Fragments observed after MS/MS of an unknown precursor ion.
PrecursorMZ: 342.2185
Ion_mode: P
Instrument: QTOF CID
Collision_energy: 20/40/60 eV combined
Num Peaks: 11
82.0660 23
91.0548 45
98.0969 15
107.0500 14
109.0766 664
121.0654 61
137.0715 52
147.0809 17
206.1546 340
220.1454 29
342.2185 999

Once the [M+H]+ adduct is accounted for, M = 342.2185 - 1.0073 = 341.2112 Da.
Accurate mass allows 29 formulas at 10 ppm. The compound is C20H27N3O2 (+2.6 ppm, 9 rings plus double bonds).
Breaking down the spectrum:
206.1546 C13H20NO+, loss of C7H8N2O
137.0715 C7H9N2O+, loss of C13H19NO
121.0654 C8H9O+, loss of C12H19N3O
109.0766 C6H9N2+, loss of C14H19NO2
91.0548 C7H7+, loss of C13H21N3O2; benzyl/tropylium
Assign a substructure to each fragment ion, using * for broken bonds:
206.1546 *N1CCC(Cc2ccccc2OC)CC1
137.0715 *C(=O)Cc1cnn(C)c1C
121.0654 *Cc1ccccc1OC
109.0766 *Cc1cnn(C)c1C
Conclusion: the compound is COc1ccccc1CC1CCN(C(=O)Cc2cnn(C)c2C)CC1, formula C20H27N3O2.
